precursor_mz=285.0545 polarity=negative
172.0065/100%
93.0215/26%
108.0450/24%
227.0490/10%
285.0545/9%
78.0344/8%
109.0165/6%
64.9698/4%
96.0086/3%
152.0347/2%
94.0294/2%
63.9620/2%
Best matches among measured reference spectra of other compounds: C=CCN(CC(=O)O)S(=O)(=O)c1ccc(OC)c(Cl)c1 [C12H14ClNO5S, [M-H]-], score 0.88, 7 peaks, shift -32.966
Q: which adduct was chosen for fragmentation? [M-H]-
Possible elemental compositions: C9H16F2N2O2S2 (-1.2 ppm), C11H14N2O5S (-2.0 ppm), C11H17ClF2O2S (+4.2 ppm), C17H9F3O (+4.3 ppm), C10H17F2O3PS (+4.8 ppm); 27 CHNOPSFCl formulas within 5 ppm
Which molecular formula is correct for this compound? C11H14N2O5S
Write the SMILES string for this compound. C=CCN(CC(=O)O)S(=O)(=O)c1cncc(OC)c1
Instrument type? Orbitrap ID-X
Energy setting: NCE 20/30/60 merged
